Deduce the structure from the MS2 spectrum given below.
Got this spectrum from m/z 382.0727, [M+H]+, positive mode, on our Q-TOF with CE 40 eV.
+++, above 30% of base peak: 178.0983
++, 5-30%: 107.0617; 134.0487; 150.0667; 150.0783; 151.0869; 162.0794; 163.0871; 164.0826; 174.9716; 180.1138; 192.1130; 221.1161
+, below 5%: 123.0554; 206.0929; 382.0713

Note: [M+H]+ assumed; M = 382.0727 - 1.0073 = 381.0654 Da.
formula_candidates=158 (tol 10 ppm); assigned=C17H17Cl2N3O3; error=+1.9 ppm; rdbe=10
MS2 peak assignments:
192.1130 C10H14N3O+, loss of C7H4Cl2O2
178.0983 C9H12N3O+, loss of C8H6Cl2O2
174.9716 C7H5Cl2O+, loss of C10H13N3O2
164.0826 C8H10N3O+, loss of C9H8Cl2O2
163.0871 C9H11N2O+, loss of C8H7Cl2NO2
151.0869 C8H11N2O+, loss of C9H7Cl2NO2
150.0667 C7H8N3O+, loss of C10H10Cl2O2
Structure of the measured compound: 7-[2-(3,5-dichlorophenoxy)acetyl]-3-ethyl-3H,4H,5H,6H,7H,8H-pyrido[3,4-d]pyrimidin-4-one, C17H17Cl2N3O3, CCn1cnc2c(c1=O)CCN(C(=O)COc1cc(Cl)cc(Cl)c1)C2.
